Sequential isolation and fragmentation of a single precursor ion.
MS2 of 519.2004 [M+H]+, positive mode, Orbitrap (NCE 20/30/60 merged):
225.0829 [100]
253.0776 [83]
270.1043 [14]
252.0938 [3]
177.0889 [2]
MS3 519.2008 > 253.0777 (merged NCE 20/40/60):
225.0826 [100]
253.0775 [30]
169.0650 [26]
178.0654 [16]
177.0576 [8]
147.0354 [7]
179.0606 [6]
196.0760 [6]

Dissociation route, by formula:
C26H27F4N4O3+ -(C11H17F3N2O2)-> C15H10FN2O+
Predicted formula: C26H26F4N4O3. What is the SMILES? NC(=O)C(CC1CC1)C(CCC(F)(F)F)C(=O)NC1N=C(c2ccccc2)c2cccc(F)c2NC1=O.
